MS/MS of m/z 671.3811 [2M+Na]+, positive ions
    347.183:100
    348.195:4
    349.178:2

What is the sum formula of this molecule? C19H24N4O
State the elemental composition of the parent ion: C38H48N8NaO2+
Major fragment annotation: 347.183 C19H24N4NaO+
Instrument: Bruker timsTOF Pro 2
CE: 20 eV
Collision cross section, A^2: 263.2
